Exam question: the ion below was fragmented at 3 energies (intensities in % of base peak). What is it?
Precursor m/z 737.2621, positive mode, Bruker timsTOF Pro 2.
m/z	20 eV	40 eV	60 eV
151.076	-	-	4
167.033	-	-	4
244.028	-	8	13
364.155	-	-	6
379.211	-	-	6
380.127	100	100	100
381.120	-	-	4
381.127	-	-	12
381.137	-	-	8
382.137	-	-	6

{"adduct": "[2M+Na]+", "fragments": "380.127 C20H20FNNaO4+", "formula": "C20H20FNO4", "smiles": "COc1cccc(C(=O)N2CCC(C(=O)O)(c3ccccc3)CC2)c1F"}
